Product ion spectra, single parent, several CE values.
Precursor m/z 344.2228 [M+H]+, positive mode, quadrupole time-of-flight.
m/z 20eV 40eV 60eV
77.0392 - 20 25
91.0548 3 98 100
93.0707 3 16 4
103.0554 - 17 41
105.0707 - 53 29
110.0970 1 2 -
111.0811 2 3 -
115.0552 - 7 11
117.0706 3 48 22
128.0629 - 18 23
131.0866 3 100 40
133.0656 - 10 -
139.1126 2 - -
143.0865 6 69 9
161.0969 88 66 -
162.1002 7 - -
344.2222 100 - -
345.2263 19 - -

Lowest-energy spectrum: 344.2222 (C21H30NO3+) on top. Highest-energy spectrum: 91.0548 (C7H7+) on top.
1. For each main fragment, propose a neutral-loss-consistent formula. 161.0969 C11H13O+, 143.0865 C11H11+, 133.0656 C9H9O+, 131.0866 C10H11+, 128.0629 C10H8+, 117.0706 C9H9+, 115.0552 C9H7+, 105.0707 C8H9+
2. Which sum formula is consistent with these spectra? C21H29NO3
3. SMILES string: CCOC1CC(NC(=O)C2(c3ccccc3)CCOCC2)C12CCC2
4. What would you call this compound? N-{3-ethoxyspiro[3.3]heptan-1-yl}-4-phenyloxane-4-carboxamide
